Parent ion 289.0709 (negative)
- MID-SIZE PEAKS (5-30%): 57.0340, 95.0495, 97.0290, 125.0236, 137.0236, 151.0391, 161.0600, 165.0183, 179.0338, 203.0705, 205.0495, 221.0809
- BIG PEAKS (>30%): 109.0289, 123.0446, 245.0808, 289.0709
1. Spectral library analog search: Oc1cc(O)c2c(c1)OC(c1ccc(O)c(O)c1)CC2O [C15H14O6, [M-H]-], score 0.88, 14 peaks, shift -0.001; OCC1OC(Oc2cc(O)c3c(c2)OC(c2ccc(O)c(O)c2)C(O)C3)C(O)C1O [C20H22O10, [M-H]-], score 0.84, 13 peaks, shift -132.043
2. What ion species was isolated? [M-H]-
3. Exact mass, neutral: 290.0790
4. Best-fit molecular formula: C15H14O6
5. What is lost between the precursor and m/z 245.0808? CO2
6. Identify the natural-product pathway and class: Shikimates and Phenylpropanoids > Flavonoids
7. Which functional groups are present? phenol, alcohol, benzene ring
8. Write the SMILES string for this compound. Oc1cc(O)c2c(c1)OC(c1ccc(O)c(O)c1)C(O)C2
9. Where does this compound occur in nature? Camellia sinensis, Vitis vinifera, Malus pumila and others
10. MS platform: Orbitrap ID-X
11. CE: stepped or merged NCE 20/30/60
